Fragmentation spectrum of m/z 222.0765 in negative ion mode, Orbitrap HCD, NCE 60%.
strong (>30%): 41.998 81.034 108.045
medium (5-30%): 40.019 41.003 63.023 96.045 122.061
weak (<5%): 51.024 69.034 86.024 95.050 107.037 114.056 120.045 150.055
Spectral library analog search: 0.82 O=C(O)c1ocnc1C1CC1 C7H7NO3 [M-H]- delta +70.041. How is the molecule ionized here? [M-H]-. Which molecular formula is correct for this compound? C11H13NO4. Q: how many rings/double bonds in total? 6. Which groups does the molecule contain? carboxylic acid; amide; furan. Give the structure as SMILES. o1ccc(C(=O)NC2(C(=O)O)CCC2)c1C.
